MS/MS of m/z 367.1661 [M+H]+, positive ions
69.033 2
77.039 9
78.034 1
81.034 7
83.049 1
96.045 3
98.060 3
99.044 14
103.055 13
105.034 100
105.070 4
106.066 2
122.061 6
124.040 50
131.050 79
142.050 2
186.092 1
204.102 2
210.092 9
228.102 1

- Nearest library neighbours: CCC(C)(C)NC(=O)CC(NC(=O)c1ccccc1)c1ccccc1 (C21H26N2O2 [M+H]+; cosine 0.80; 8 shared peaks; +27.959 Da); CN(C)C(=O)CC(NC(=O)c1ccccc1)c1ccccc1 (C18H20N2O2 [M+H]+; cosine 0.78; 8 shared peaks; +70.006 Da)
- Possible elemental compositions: C21H22N2O4 (+2.4 ppm), C18H26ClF3O2 (+4.0 ppm), C11H21ClF2N10 (-5.2 ppm), C14H24F6N2S (+6.5 ppm), C11H26N8O2S2 (-8.7 ppm); 77 CHNOPSFCl formulas within 10 ppm
- What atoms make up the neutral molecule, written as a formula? C21H22N2O4
- Assign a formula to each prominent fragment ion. 131.050 C9H7O+; 124.040 C6H6NO2+; 105.034 C7H5O+
- Single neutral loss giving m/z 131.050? C12H16N2O3
- Any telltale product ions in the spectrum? 105.034 = benzoyl, 77.039 = phenyl
- SMILES: O=C(CC(NC(=O)c1ccccc1)c1ccccc1)NCC1(C(=O)O)CC1
- MS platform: Bruker timsTOF Pro 2
- Energy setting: 40 eV
- Collision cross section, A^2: 194.9
